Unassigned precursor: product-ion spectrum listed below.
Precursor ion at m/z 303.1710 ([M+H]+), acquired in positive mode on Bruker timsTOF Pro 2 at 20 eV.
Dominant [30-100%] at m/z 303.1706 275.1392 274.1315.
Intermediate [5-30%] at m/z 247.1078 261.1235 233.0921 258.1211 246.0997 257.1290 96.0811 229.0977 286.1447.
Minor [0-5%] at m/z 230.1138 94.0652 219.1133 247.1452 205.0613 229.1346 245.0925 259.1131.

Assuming [M+H]+, subtracting the adduct gives 303.1710 - 1.0073 = 302.1637 Da for the neutral.
There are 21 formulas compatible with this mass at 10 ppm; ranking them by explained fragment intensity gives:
C10H22N8OS 0.0 ppm, 91%
C17H22N2O3 +2.3 ppm, 91%
C12H23ClN6O +5.1 ppm, 91%
Equal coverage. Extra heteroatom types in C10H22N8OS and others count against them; C17H22N2O3 stands (+2.3 ppm, RDBE 8).
Sub-formulas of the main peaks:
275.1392 C15H19N2O3+, loss of ethylene (C2H4)
274.1315 C15H18N2O3+, loss of C2H5
261.1235 C14H17N2O3+, loss of C3H6
247.1078 C13H15N2O3+, loss of C4H8
233.0921 C12H13N2O3+, loss of C5H10
Substructure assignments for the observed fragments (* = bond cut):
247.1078 *C(*)(C#N)C(=O)Nc1ccc(OCC)c(OCC)c1
Taken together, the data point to C(#N)C1(C(=O)Nc2ccc(OCC)c(OCC)c2)CCCC1 (C17H22N2O3).
